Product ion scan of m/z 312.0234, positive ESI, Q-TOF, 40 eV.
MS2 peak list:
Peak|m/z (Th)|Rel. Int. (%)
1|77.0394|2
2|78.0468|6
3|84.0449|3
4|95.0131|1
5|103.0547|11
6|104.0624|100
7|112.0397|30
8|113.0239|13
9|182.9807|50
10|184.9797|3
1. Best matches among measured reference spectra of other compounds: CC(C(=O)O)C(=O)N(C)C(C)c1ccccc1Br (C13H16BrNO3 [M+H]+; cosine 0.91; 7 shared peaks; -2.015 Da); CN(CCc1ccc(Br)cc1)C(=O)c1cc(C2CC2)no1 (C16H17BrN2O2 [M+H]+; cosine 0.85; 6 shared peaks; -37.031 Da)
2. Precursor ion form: [M+H]+
3. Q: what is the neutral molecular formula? C13H14BrNO3
4. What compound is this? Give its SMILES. CC(NC(=O)C1CC1C(=O)O)c1cccc(Br)c1
